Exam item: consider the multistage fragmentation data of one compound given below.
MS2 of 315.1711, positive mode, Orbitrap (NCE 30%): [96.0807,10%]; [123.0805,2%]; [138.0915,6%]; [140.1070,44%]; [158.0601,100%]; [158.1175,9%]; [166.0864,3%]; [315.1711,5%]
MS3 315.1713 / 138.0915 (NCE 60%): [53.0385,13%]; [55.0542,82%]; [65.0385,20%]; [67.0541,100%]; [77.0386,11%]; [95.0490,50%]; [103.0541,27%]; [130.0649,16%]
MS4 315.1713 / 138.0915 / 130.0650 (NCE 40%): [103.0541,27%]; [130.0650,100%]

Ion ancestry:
C18H23N2O3+, minus C10H11NO2 gives C8H12NO+
Identify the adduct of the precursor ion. [M+H]+. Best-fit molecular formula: C18H22N2O3. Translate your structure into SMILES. Cc1[nH]c2ccccc2c1C(=O)N1CCCC(CCC(=O)O)C1.
